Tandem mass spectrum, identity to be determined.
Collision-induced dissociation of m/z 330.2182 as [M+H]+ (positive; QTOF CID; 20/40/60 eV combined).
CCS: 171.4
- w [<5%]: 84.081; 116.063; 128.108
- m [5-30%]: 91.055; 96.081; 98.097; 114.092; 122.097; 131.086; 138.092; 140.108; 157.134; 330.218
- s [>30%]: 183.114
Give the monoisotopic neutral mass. 329.2103. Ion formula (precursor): C19H28N3O2+. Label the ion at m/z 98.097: C6H12N+. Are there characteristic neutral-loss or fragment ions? 91.055 = benzyl/tropylium. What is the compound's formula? C19H27N3O2. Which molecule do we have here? 1-({hexahydro-1H-pyrrolo[2,1-c][1,4]oxazin-3-yl}methyl)-3-[(2-phenylcyclopropyl)methyl]urea. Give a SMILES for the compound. O=C(NCC1CN2CCCC2CO1)NCC1CC1c1ccccc1.
